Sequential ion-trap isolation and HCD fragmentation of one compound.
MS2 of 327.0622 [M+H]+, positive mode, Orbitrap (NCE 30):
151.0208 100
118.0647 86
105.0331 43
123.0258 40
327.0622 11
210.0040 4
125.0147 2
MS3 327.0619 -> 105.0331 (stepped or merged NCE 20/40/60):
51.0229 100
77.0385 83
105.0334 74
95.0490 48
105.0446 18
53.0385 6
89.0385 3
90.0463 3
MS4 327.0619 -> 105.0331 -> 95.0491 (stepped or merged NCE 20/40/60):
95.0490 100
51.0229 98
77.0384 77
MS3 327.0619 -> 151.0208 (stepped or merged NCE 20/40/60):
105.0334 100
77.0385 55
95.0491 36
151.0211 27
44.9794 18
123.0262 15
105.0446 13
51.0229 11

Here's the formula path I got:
C17H15N2OS2+ -(C10H10N2S2)-> C7H5O+
C17H15N2OS2+ -(C9H8N2S)-> C8H7OS+
Formula:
C17H14N2OS2
Report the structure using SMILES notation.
Cc1ccccc1-c1nsc(SCC(=O)c2ccccc2)n1
